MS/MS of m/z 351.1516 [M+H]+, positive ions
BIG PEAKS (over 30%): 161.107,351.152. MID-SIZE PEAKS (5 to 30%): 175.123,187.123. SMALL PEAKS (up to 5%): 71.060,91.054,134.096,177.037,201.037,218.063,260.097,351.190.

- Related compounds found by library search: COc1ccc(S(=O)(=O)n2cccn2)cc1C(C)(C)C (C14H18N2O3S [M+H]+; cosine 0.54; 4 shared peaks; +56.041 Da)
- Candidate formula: C21H22N2OS
- Calculated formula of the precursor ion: C21H23N2OS+
- Fingerprint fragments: 91.054 = benzyl/tropylium
- Deduced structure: Cc1ccc2scc(N3CCN(Cc4ccccc4)CC3)c(=O)c2c1
- Which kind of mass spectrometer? Orbitrap ID-X
- Which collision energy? NCE 20
